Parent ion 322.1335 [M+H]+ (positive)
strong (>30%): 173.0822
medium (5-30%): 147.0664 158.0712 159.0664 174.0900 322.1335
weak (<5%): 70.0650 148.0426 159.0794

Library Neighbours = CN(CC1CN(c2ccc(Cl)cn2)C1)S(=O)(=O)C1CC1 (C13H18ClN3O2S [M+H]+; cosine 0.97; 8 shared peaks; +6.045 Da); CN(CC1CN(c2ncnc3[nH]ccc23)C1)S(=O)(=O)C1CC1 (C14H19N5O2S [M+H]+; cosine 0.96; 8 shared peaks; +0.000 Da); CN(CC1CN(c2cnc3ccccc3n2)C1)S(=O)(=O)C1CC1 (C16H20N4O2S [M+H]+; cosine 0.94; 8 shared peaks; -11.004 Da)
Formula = C14H19N5O2S
Fragments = 174.0900 C9H10N4+, 173.0822 C9H9N4+, 159.0664 C8H7N4+, 158.0712 C9H8N3+, 148.0426 C5H10NO2S+, 147.0664 C7H7N4+
Instrument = Orbitrap ID-X
Collision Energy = 45% (normalized)
